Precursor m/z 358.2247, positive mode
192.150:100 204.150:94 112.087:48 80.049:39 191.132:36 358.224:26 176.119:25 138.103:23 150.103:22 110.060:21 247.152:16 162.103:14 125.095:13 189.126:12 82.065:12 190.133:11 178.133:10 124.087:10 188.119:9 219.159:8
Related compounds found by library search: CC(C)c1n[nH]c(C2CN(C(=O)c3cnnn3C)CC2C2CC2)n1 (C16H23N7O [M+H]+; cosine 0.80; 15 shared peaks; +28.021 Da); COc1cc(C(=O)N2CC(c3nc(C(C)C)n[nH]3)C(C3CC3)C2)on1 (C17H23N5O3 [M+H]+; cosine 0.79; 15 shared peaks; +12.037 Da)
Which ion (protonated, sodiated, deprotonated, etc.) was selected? [M+H]+
Candidate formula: C19H27N5O2
Product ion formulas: 204.150 C12H18N3+; 192.150 C11H18N3+; 112.087 C5H10N3+
Neutral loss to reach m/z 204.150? C7H10N2O2
2D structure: CC(C)c1n[nH]c(C2CN(C(=O)C3(C#N)CCOCC3)CC2C2CC2)n1
Which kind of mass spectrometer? Bruker timsTOF Pro 2
CE: 40 eV
CCS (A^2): 186.9
